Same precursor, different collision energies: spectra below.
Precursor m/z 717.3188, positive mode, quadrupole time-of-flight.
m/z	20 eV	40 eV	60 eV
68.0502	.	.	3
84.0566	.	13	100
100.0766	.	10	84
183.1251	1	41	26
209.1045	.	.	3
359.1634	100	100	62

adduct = [2M+H]+
fragments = 100.0766 C5H10NO+, 84.0566 C3H6N3+
formula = C17H19FN6O2
smiles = COC1CC(c2nncn2C)N(C(=O)NCc2ccc(C#N)c(F)c2)C1
